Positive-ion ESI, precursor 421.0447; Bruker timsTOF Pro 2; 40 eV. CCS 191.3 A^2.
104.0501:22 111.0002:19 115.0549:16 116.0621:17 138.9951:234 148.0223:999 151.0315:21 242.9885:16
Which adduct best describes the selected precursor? [M+H]+
What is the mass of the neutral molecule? 420.0369
Possible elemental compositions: C19H17ClN2O3S2 (+1.2 ppm), C21H18Cl2O3S (+4.9 ppm), C10H16ClF2N6O4PS (+6.3 ppm), C13H22ClO9PS (-8.7 ppm), C12H16Cl2F2N4O6 (-9.7 ppm); 319 CHNOPSFCl formulas within 10 ppm
Which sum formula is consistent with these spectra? C19H17ClN2O3S2
What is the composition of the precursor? C19H18ClN2O3S2+
Fragment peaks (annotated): 148.0223 C8H6NS+
Inferred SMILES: CN(Cc1nc2ccccc2s1)C(=O)C1(S(=O)(=O)c2ccc(Cl)cc2)CC1
